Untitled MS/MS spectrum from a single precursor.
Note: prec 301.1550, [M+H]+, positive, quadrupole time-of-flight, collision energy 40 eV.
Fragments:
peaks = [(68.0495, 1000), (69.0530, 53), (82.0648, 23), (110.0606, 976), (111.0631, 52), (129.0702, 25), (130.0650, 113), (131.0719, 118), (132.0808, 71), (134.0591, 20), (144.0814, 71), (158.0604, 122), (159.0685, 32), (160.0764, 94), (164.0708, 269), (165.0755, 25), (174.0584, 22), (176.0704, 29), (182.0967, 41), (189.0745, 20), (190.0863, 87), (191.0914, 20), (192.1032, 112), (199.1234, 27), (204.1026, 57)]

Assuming [M+H]+, subtracting the adduct gives 301.1550 - 1.0073 = 300.1477 Da for the neutral.
Within 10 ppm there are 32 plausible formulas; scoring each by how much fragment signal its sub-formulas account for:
C17H20N2O3 +1.1 ppm, 94%
C10H20N8OS -1.2 ppm, 90%
C11H21N6O2P +4.5 ppm, 88%
C10H17FN8O2 +6.2 ppm, 89%
Formula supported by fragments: C17H20N2O3, +1.1 ppm, RDBE 9.
Product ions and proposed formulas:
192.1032 C11H14NO2+, loss of C6H7NO
190.0863 C11H12NO2+, loss of C6H9NO
164.0708 C9H10NO2+, loss of C8H11NO
160.0764 C10H10NO+, loss of C7H11NO2
158.0604 C10H8NO+, loss of C7H13NO2
144.0814 C10H10N+, loss of C7H11NO3
130.0650 C9H8N+, loss of C8H13NO3
110.0606 C6H8NO+, loss of C11H13NO2
68.0495 C4H6N+, loss of C13H15NO3
Parts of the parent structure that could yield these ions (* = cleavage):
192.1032 *N1CCCc2c(C(=O)OC)cccc21
190.0863 *N1CCCc2c(C(=O)OC)cccc21
160.0764 *C(=O)c1cccc2c1CCCN2*
158.0604 *C(=O)c1cccc2c1CCCN2*
Compound: methyl 1-[(3,5-dimethyl-1,2-oxazol-4-yl)methyl]-1,2,3,4-tetrahydroquinoline-5-carboxylate. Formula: C17H20N2O3. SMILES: COC(=O)c1cccc2c1CCCN2Cc1c(C)noc1C.
